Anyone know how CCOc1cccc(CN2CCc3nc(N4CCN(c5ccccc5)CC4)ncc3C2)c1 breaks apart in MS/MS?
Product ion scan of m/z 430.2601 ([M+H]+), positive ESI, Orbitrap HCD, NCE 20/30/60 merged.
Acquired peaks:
strong (>30%): 267.160 [C16H19N4+] 430.260 [C26H32N5O+] 148.087 [C8H10N3+] 135.080 [C9H11O+]
medium (5-30%): 162.103 [C9H12N3+] 281.176 [C17H21N4+] 134.060 [C8H8NO+] 107.049 [C7H7O+] 144.081 [C10H10N+] 120.081 [C8H10N+] 79.054 [C6H7+]
weak (<5%): 91.054 [C7H7+] 150.103 [C8H12N3+] 174.103 [C10H12N3+] 146.096 [C10H12N+] 311.186 [C18H23N4O+] 163.098 [C8H11N4+] 294.171 [C17H20N5+] 387.217 [C24H27N4O+] 132.081 [C9H10N+]
